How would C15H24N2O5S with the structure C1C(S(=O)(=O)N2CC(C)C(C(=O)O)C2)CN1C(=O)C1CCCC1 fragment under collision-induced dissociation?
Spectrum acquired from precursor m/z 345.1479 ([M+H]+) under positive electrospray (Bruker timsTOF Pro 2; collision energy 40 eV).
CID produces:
142.087,"100"
156.102,"77"
69.070,"66" "C5H9+"
168.103,"35"
130.087,"24" "C6H12NO2+"
112.076,"13" "C6H10NO+"
122.097,"9" "C8H12N+"
97.065,"8" "C6H9O+"
110.097,"5" "C7H12N+"
185.128,"5"
109.077,"4"
138.092,"4" "C8H12NO+"
